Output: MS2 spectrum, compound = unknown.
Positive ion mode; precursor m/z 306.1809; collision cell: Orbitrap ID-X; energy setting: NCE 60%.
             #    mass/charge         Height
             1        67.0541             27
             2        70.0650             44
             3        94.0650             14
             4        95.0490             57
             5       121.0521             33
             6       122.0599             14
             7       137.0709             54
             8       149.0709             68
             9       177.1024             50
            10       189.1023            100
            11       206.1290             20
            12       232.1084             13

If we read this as [M+H]+, the neutral should be 306.1809 - 1.0073 = 305.1736 Da.
Against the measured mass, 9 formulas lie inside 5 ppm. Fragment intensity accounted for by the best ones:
C16H23N3O3 -1.0 ppm, 100%
C10H24N7O2P +2.3 ppm, 76%
C9H23N9OS -3.3 ppm, 52%
C9H20FN9O2 +4.0 ppm, 83%
On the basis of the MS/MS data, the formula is C16H23N3O3 (-1.0 ppm; 7 rings and double bonds).
Product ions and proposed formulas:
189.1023 C11H13N2O+, loss of C5H11NO2
177.1024 C10H13N2O+, loss of C6H11NO2
149.0709 C8H9N2O+, loss of C8H15NO2
137.0709 C7H9N2O+, loss of C9H15NO2
121.0521 C7H7NO+, loss of C9H17N2O2
70.0650 C4H8N+, loss of C12H16N2O3
67.0541 C5H7+, loss of C11H17N3O3
Annotation: CC(C)(C)OC(=O)N1CC(Cn2nc(C3CC3)ccc2=O)C1, C16H23N3O3
